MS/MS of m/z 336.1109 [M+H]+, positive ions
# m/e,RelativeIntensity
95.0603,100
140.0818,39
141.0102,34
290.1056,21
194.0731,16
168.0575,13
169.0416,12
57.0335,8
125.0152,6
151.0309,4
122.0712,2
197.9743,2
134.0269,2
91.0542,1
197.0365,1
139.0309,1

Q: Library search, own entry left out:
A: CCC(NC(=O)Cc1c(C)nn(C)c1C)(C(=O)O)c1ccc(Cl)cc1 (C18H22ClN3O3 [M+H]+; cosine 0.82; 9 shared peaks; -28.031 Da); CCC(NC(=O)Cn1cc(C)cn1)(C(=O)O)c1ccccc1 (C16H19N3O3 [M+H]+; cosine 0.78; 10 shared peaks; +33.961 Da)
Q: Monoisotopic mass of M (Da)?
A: 335.1037
Q: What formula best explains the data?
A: C16H18ClN3O3
Q: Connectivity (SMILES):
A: CCC(NC(=O)C(C)n1cccn1)(C(=O)O)c1ccc(Cl)cc1
Q: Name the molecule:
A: 2-(4-chlorophenyl)-2-[2-(1H-pyrazol-1-yl)propanamido]butanoic acid
Q: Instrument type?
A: Orbitrap ID-X
Q: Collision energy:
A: 30% (normalized)
